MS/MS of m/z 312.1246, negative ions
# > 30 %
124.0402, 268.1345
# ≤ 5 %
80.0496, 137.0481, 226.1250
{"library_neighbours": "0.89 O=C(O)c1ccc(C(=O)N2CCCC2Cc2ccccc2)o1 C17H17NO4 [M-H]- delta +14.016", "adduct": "[M-H]-", "neutral_mass": "313.1314", "candidate_formulas": "C18H19NO4 (+1.5 ppm), C16H21F2NOS (+2.2 ppm), C11H16FN7O3 (+6.4 ppm), C9H18F3N7S (+7.1 ppm); 36 CHNOPSFCl formulas within 10 ppm", "formula": "C18H19NO4", "fragments": "268.1345 C17H18NO2-, 124.0402 C6H6NO2-, 80.0496 C5H6N-", "neutral_losses": "CO2 (carbon dioxide) to 268.1345", "groups": "carboxylic acid, amide, benzene ring, furan", "smiles": "C1CC1C(CNC(=O)c1oc(C(=O)O)cc1C)c1ccccc1", "name": "5-[(2-cyclopropyl-2-phenylethyl)carbamoyl]-4-methylfuran-2-carboxylic acid", "instrument": "Bruker timsTOF Pro 2", "collision_energy": "20 eV", "ccs": "184.9"}
